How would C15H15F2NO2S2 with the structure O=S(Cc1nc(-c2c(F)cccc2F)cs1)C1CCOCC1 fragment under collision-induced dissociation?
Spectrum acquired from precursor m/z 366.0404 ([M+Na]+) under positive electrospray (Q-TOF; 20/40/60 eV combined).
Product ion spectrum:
366.040 100
281.983 88
233.009 79
283.980 9
156.022 5
235.004 5
